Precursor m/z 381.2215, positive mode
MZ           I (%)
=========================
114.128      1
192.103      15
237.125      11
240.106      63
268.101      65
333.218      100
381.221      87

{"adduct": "[M+H]+", "neutral_mass": "380.2134", "formula": "C20H32N2O3S", "precursor_ion": "C20H33N2O3S+", "smiles": "C1CCCC(NC(=O)C(CCSC)N2C(=O)C3CCCCC3C2=O)CC1", "instrument": "Bruker timsTOF Pro 2", "collision_energy": "20 eV", "ccs": "194.4"}
